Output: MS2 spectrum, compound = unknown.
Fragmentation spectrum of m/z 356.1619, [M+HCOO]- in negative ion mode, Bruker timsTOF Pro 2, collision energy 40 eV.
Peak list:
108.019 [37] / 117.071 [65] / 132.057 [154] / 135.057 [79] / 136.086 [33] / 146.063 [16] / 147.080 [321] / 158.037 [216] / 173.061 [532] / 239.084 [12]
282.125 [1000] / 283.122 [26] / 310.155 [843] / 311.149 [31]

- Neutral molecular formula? C18H21N3O2
- What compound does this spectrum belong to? rac-(1R,2R)-N-(1-cyclobutyl-1H-pyrazol-4-yl)-2-(3-methoxyphenyl)cyclopropane-1-carboxamide
- 2D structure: COc1cccc(C2CC2C(=O)Nc2cnn(C3CCC3)c2)c1
